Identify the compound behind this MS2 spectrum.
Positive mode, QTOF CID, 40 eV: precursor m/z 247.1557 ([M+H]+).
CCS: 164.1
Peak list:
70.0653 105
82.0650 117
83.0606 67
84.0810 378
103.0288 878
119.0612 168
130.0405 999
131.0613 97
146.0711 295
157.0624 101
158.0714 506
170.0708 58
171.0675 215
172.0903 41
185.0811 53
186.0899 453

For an [M+H]+ ion, the uncharged species has mass 247.1557 - 1.0073 = 246.1484 Da.
Exam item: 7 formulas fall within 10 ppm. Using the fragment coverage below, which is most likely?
C13H18N4O +1.5 ppm, 91%
C11H23N2O2P -5.2 ppm, 20%
C8H18F4N4 +6.8 ppm, 27%
In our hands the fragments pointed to C13H18N4O: +1.5 ppm, RDBE 7.
With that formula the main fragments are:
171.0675 C9H7N4+, loss of C4H12O
158.0714 C9H8N3+, loss of C4H11NO
146.0711 C8H8N3+, loss of C5H11NO
130.0405 C7H4N3+, loss of C6H15NO
119.0612 C7H7N2+, loss of C6H12N2O
103.0288 C6H3N2+, loss of C7H16N2O
84.0810 C5H10N+, loss of C8H9N3O
82.0650 C5H8N+, loss of C8H11N3O
70.0653 C4H8N+, loss of C9H11N3O
Pieces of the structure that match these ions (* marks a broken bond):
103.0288 *c1ccc(C#N)nc1
The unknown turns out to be 5-[4-(2-methoxyethyl)piperazin-1-yl]pyridine-2-carbonitrile; its formula is C13H18N4O and its SMILES is COCCN1CCN(c2ccc(C#N)nc2)CC1.
